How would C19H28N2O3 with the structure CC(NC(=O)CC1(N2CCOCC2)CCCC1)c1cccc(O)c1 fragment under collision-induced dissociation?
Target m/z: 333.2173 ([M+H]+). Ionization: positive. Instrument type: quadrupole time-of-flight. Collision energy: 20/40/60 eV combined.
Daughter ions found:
1) 77.0394(3%)
2) 88.0765(6%)
3) 103.0548(3%)
4) 121.0654(16%)
5) 126.0919(5%)
6) 154.1231(100%)
7) 246.1497(5%)
8) 333.2182(15%)
